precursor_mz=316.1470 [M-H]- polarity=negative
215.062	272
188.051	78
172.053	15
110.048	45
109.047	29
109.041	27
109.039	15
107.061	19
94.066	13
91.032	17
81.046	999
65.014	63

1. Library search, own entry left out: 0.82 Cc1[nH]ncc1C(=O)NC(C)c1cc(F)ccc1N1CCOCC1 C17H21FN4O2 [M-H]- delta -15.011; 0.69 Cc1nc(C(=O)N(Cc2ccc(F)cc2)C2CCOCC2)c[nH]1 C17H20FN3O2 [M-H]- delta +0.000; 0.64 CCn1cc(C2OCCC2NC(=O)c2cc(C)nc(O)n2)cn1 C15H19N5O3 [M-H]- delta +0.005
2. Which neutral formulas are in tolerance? C17H20FN3O2 (+1.0 ppm), C11H26Cl2FN5 (-2.1 ppm), C14H21F2N3O3 (-2.6 ppm), C14H24ClF4N (+3.0 ppm), C10H25F2N5S2 (+7.4 ppm); 29 CHNOPSFCl formulas within 10 ppm
3. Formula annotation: C17H20FN3O2
4. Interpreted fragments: 215.062 C12H8FN2O-; 188.051 C11H7FNO-; 110.048 C5H6N2O-; 65.014 C3HN2-
5. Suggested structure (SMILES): Cc1cc(C(=O)N(Cc2cccc(F)c2)CC2CCCO2)[nH]n1
6. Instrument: Bruker timsTOF Pro 2
7. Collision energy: 60 eV
8. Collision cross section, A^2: 179.2
